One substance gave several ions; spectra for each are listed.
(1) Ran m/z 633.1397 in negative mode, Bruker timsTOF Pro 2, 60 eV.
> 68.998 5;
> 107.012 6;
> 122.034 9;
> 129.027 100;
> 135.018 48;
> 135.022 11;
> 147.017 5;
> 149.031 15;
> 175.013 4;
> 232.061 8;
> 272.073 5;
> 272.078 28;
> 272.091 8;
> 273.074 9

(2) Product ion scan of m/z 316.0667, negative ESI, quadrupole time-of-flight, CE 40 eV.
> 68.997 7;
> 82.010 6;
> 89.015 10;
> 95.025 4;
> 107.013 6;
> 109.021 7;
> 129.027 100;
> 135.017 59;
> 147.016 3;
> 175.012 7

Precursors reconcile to 317.0735 from 633.1397 as [2M-H]-, 317.0740 from 316.0667 as [M-H]-.
{"formula": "C11H10F3N5O3", "fragments": "from the [2M-H]- precursor, 147.017 C5H2F3N2-; 135.018 C4H2F3N2-; 129.027 C5H3F2N2-; 122.034 C5H4N3O-", "smiles": "c1cc(C(F)(F)F)nn1CC(=O)Nc1cnn(CC(=O)O)c1"}
